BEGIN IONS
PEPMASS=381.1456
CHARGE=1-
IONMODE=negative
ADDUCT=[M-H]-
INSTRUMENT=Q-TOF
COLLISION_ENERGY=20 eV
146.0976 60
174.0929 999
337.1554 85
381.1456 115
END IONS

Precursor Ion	C21H21N2O5-
Formula	C21H22N2O5
Rdbe	12
Smiles	COc1ccc(CNC(=O)C2CCN(c3ccc(C)cc3)C2=O)cc1C(=O)O
